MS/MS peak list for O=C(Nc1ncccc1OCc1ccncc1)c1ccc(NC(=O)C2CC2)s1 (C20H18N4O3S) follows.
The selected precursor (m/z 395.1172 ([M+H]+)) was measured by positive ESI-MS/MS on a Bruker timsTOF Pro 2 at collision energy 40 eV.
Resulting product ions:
strong (>30%): 126.0014 [C5H4NOS+] 194.0274 [C9H8NO2S+]
medium (5-30%): 93.0579 [C6H7N+] 110.0479 [C5H6N2O+] 202.0981 [C11H12N3O+]
weak (<5%): 92.0502 [C6H6N+] 100.0221 [C4H6NS+] 217.0329
CCS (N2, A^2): 195.6
